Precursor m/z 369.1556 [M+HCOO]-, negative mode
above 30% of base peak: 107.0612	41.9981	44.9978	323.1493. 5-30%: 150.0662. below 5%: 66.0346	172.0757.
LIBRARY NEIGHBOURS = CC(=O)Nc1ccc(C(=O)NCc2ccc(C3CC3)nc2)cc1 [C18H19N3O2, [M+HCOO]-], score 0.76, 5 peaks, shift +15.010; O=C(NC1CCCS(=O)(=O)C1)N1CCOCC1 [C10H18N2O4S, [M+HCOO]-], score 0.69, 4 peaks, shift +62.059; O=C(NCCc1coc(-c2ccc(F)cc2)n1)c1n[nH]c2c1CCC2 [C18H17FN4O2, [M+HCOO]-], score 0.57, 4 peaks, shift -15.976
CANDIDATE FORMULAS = C10H24N6O4S (-1.8 ppm), C11H25N4O5P (+3.5 ppm), C18H20N4O2 (-3.8 ppm), C14H16N10 (+4.5 ppm), C18H25FO2S (+4.5 ppm); 19 CHNOPSFCl formulas within 5 ppm
FORMULA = C18H20N4O2
GROUPS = lactam, urea, benzene ring, pyridine
SMILES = Cc1ccc(N2CC(NC(=O)Nc3cccc(C)n3)CC2=O)cc1
INSTRUMENT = Orbitrap ID-X
COLLISION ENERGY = NCE 15/20/60 merged
